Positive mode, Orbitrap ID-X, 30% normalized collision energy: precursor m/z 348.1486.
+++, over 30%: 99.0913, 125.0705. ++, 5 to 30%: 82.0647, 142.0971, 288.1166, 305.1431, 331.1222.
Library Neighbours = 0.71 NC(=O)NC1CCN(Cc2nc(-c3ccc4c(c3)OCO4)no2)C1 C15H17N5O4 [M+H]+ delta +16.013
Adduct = [M+H]+
Candidate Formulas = C16H21N5O2S (-0.8 ppm), C10H20F3N5O5 (-1.0 ppm), C8H23ClFN9OS (-1.6 ppm), C16H18F5N3 (-2.2 ppm); 31 CHNOPSFCl formulas within 5 ppm
Formula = C16H21N5O2S
Fragments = 331.1222 C16H19N4O2S+, 305.1431 C15H21N4OS+, 288.1166 C15H18N3OS+, 142.0971 C6H12N3O+, 125.0705 C6H9N2O+, 99.0913 C5H11N2+, 82.0647 C5H8N+
Smiles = N#Cc1c(NC(=O)CN2CCC(NC(N)=O)C2)sc2c1CCCC2
